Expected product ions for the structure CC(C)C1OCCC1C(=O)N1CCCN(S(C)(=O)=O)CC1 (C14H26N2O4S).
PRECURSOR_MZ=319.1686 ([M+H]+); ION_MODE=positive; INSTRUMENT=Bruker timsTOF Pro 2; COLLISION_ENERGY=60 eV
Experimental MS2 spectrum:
67.055 [21]
68.050 [10]
69.034 [16]
69.070 [7]
70.066 [21]
77.039 [6]
79.055 [6]
84.081 [7]
85.077 [10]
91.054 [5]
93.071 [10]
95.086 [57]
99.055 [10]
99.092 [100]
101.108 [57]
108.012 [6]
122.027 [13]
151.054 [5]
167.119 [9]
179.085 [13]
